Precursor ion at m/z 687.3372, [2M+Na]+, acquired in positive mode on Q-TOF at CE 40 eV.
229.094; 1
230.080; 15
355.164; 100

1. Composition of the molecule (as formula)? C18H24N2O4
2. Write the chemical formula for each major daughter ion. 355.164 C18H24N2NaO4+; 230.080 C11H13NNaO3+
3. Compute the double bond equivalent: 8
4. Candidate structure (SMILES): Cc1ccccc1C(=O)NCCC(=O)NC1(C(=O)O)CCCCC1
